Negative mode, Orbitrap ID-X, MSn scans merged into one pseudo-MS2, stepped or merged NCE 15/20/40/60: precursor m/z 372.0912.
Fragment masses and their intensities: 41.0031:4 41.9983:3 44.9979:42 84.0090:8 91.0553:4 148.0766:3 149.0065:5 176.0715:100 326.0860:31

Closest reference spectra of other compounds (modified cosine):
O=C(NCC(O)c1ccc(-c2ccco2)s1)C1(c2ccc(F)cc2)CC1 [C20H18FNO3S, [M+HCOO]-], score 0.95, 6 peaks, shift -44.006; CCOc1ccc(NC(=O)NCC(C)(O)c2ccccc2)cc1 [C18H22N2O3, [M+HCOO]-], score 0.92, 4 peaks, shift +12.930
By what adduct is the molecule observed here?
[M+HCOO]-
Determine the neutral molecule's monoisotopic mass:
327.0929
Formulas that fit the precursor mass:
C18H17NO3S (+0.3 ppm), C16H11F2N5O (-0.5 ppm), C10H21N3O5S2 (+2.2 ppm), C18H15ClFN3 (-2.6 ppm), C13H18ClN5OS (+2.9 ppm); 33 CHNOPSFCl formulas within 5 ppm
Anyone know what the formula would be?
C18H17NO3S
Informative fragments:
41.9983 = cyanate
rdbe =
11
Groups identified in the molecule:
amide, alcohol, benzene ring, furan, thiophene
Propose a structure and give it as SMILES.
s1ccc(-c2ccc(C(O)CNC(=O)c3ccccc3C)o2)c1
